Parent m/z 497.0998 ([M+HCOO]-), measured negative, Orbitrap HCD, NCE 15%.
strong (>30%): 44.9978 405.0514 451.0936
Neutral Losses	CH2O2 (formic acid from the adduct) to 451.0936
Formula	C21H19F3N2O4S
Rdbe	12
Smiles	CCOC(=O)Cn1nc(C(F)(F)F)cc1-c1ccc(-c2cccc(S(C)(=O)=O)c2)cc1
Name	Rovazolac
